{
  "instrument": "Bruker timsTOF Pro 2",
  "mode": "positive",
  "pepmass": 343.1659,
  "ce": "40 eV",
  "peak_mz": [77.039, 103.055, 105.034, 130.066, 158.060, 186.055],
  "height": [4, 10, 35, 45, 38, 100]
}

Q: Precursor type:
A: [M+H]+
Q: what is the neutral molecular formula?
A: C19H22N2O4
Q: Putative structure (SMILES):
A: Cc1nc(C(=O)OCC(=O)NC2CCCCC2)c(-c2ccccc2)o1
